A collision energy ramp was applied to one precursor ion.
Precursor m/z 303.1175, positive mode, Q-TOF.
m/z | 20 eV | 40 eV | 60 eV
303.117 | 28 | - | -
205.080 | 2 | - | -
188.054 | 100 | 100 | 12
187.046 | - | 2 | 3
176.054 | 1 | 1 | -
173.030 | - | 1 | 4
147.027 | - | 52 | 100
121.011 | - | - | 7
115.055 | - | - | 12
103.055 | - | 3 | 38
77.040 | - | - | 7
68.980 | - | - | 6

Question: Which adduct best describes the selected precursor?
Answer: [M+H]+
Question: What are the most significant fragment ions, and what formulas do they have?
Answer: 188.054 C11H10NS+
Question: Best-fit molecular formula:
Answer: C16H18N2O2S
Question: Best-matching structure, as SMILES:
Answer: O=C(NCc1cccc(-c2csc(C)n2)c1)C1CCCO1
